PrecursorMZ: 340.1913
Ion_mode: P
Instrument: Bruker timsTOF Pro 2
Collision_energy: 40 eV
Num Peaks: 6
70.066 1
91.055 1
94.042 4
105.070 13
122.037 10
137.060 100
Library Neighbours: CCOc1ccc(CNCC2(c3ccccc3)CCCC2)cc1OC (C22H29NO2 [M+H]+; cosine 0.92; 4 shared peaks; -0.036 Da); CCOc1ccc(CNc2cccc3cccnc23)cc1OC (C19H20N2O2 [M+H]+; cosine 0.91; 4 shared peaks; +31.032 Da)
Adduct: [M+H]+
Formula: C21H25NO3
Smiles: C1(N(Cc2ccc(O)c(OC)c2)C(=O)CC(C)c2ccccc2)CC1
